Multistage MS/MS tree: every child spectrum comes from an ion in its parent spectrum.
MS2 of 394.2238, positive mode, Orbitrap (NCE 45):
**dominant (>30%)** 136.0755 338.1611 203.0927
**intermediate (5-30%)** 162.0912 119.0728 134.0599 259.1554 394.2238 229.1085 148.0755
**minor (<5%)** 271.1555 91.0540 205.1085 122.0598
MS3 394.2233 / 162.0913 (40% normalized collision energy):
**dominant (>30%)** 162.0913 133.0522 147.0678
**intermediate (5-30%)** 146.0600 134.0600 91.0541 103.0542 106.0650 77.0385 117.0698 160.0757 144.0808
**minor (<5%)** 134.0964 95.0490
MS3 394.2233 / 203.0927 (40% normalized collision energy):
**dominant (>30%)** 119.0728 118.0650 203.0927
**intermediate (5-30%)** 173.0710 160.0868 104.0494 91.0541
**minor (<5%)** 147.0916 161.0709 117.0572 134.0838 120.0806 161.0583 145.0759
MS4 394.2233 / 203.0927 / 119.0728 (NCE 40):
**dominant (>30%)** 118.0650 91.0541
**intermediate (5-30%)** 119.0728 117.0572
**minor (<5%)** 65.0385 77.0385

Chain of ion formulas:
C22H28N5O2+, minus C12H16N4O gives C10H12NO+
C22H28N5O2+, minus C12H17NO gives C10H11N4O+, minus C2H2N3O gives C8H9N+
ADDUCT	[M+H]+
FORMULA	C22H27N5O2
SMILES	CCC(C)n1ncn(-c2ccc(N3CCN(c4ccc(O)cc4)CC3)cc2)c1=O
